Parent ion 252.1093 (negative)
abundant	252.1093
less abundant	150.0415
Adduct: [M-H]-
Neutral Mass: 253.1175
Formula: C10H15N5O3
Precursor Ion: C10H14N5O3-
Class: Organoheterocyclic compounds / Imidazopyrimidines
Name: Omaciclovir
Smiles: Nc1nc(=O)c2ncn(CC(CO)CCO)c2[nH]1
Instrument: Orbitrap ID-X
Collision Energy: NCE 20%
